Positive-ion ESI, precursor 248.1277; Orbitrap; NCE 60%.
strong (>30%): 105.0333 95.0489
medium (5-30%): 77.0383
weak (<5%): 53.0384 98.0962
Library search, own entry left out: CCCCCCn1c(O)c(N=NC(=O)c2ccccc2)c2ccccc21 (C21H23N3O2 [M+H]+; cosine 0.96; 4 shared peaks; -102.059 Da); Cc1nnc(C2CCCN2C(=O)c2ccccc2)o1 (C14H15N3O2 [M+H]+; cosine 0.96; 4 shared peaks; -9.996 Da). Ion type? [M+H]+. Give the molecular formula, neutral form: C14H17NO3. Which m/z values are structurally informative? 105.0333 = benzoyl; 77.0383 = phenyl. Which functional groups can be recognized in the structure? carboxylic acid, amide, benzene ring, piperidine. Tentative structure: CC1(C(=O)O)CCCN(C(=O)c2ccccc2)C1.
